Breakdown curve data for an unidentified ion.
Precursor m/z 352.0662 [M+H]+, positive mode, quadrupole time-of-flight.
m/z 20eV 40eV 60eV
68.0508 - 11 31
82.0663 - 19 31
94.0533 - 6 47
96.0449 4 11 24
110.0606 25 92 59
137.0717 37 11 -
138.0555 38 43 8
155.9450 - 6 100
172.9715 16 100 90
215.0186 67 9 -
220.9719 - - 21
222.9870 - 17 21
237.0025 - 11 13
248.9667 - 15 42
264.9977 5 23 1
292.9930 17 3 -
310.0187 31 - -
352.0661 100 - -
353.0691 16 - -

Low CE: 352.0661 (C15H19BrN3O2+) most intense. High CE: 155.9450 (C5H3BrN+) most intense.
1. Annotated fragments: 310.0187 C12H13BrN3O2+; 292.9930 C12H10BrN2O2+; 237.0025 C10H10BrN2+; 222.9870 C9H8BrN2+; 220.9719 C9H6BrN2+; 215.0186 C8H12BrN2+; 172.9715 C5H6BrN2+; 155.9450 C5H3BrN+
2. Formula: C15H18BrN3O2
3. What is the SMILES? c1(C)onc(C)c1CC(=O)N(c1ccc(Br)cn1)C(C)C
